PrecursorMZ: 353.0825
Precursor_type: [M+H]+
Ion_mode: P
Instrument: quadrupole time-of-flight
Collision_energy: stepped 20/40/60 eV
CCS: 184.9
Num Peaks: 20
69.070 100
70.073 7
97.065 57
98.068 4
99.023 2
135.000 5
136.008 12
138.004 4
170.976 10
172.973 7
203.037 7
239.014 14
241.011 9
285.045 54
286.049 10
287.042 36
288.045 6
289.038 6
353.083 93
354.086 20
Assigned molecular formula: C17H18Cl2N2O2. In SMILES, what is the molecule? O=C(OC(Cn1ccnc1)c1ccc(Cl)cc1Cl)C1CCCC1.
